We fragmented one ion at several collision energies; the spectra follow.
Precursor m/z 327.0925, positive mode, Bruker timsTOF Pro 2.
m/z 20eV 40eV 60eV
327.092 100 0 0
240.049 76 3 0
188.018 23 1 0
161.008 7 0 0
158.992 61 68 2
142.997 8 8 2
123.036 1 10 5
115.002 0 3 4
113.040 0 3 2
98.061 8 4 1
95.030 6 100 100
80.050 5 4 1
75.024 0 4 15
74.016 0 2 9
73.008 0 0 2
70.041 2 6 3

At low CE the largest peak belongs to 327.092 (C13H16FN4O3S+); by high CE, 95.030 (C6H4F+) is largest.
Question: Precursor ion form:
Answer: [M+H]+
Question: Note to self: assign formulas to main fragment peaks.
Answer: 240.049 C11H11FNO2S+, 188.018 C7H7FNO2S+, 158.992 C6H4FO2S+, 95.030 C6H4F+
Question: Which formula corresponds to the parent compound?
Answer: C13H15FN4O3S
Question: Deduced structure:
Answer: O=S(=O)(c1ccc(F)cc1)N1CCC(O)(Cn2ccnn2)C1
